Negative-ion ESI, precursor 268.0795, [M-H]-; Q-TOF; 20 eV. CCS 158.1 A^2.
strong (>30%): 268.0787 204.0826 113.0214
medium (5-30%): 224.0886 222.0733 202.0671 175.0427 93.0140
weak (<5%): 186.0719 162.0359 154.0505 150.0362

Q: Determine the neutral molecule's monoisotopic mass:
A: 269.0863
Q: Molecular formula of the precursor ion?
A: C13H12F2NO3-
Q: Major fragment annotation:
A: 224.0886 C12H12F2NO-, 204.0826 C12H11FNO-, 202.0671 C12H9FNO-, 113.0214 C6H3F2-, 93.0140 C6H2F-
Q: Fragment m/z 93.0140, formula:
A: C6H2F-
Q: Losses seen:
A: CO2 (carbon dioxide) to 224.0886
Q: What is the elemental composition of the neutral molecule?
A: C13H13F2NO3
Q: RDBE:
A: 7
Q: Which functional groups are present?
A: carboxylic acid, amide, benzene ring, piperidine, aryl fluoride
Q: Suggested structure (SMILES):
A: O=C(O)C1CCCCN1C(=O)c1cc(F)ccc1F
